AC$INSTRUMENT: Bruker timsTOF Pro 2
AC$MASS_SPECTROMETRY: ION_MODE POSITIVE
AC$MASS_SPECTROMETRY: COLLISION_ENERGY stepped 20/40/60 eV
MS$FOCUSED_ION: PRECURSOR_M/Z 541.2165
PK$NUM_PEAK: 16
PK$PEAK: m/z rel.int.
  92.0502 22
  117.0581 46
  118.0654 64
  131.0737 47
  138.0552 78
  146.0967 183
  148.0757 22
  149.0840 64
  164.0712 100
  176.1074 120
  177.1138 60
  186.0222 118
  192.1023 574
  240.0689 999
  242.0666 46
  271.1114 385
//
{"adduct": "[2M+H]+", "formula": "C12H18N2O3S", "fragments": "240.0689 C11H14NO3S+, 176.1074 C11H14NO+, 146.0967 C10H12N+", "groups": "methoxy; aniline nitrogen; sulfonamide; benzene ring", "smiles": "CNS(=O)(=O)c1ccc(NC2CCC2)cc1OC"}
